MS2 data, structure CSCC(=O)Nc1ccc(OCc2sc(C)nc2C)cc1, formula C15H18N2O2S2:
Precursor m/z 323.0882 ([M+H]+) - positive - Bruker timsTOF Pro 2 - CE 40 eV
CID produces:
Peak m/z	Intensity
85.012	9
126.038	67
127.046	100
